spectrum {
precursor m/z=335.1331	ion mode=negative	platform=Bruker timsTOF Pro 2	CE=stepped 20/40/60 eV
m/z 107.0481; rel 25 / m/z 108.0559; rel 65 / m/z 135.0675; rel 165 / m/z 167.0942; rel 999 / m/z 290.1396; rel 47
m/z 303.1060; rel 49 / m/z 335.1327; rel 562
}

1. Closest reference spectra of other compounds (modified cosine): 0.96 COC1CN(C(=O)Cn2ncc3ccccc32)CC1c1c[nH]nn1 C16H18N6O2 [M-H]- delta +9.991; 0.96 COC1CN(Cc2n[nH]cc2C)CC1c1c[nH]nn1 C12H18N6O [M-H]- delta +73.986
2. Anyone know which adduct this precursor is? [M-H]-
3. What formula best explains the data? C16H18F2N4O2
4. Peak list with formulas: 303.1060 C15H13F2N4O-, 167.0942 C7H11N4O-, 135.0675 C6H7N4-, 108.0559 C5H6N3-
5. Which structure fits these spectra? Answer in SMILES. COC1CN(C(=O)CCc2cccc(F)c2F)CC1c1c[nH]nn1
